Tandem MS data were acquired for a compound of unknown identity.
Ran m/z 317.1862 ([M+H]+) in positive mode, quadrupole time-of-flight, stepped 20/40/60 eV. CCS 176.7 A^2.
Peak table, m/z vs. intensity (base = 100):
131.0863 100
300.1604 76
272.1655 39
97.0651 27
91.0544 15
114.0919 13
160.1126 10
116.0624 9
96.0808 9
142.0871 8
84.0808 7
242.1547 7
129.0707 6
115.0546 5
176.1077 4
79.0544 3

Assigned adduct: [M+H]+. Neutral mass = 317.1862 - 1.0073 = 316.1789 Da.
With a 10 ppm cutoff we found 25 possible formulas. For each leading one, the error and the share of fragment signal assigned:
C9H26FN6O3P +0.4 ppm, 78%
C18H24N2O3 +0.7 ppm, 100%
C16H26F2N2S +1.4 ppm, 68%
Most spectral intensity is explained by C18H24N2O3; it sits at +0.7 ppm with RDBE 8.
With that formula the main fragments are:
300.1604 C18H22NO3+, loss of ammonia (H3N)
272.1655 C17H22NO2+, loss of formamide (or NH3 + CO) (CH3NO)
131.0863 C10H11+, loss of C8H14N2O3
97.0651 C6H9O+, loss of C12H16N2O2
91.0544 C7H7+, loss of C11H18N2O3; benzyl/tropylium
Our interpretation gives 4-{[2-(2,3-dihydro-1H-inden-5-yl)acetamido]methyl}oxane-4-carboxamide (C18H24N2O3): C(N)(=O)C1(CNC(=O)Cc2ccc3c(c2)CCC3)CCOCC1
